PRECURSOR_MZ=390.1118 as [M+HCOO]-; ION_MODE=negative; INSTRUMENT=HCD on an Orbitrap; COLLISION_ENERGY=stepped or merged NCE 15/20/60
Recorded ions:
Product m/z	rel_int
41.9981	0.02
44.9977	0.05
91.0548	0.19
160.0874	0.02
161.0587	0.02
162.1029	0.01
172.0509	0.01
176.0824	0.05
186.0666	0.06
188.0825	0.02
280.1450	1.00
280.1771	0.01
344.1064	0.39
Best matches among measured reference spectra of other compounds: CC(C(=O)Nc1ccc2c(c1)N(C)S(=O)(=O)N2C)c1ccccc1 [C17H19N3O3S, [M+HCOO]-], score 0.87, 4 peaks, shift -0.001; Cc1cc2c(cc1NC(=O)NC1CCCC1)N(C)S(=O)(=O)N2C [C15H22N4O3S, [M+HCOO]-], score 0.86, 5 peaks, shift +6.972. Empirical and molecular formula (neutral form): C17H19N3O3S. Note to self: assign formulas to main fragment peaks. 344.1064 C17H18N3O3S-, 280.1450 C17H18N3O-, 91.0548 C7H7-. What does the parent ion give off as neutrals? CH2O2 (formic acid from the adduct) to 344.1064. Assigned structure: Cc1cc2c(cc1NC(=O)Cc1ccccc1)N(C)S(=O)(=O)N2C.
